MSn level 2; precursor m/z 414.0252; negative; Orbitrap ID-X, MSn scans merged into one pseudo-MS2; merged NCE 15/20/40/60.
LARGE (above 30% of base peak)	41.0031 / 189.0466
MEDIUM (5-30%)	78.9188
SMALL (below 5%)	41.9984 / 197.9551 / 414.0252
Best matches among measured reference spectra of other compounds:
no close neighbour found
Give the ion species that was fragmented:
[M-H]-
What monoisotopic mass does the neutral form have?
415.0332
Deduce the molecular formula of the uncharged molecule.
C19H15BrFN3O2
Write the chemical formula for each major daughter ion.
189.0466 C10H6FN2O-, 78.9188 Br-, 41.0031 C2HO-
Identify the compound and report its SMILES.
Fc1ccc(-c2ccc(=O)n(CCNC(=O)c3cccc(Br)c3)n2)cc1
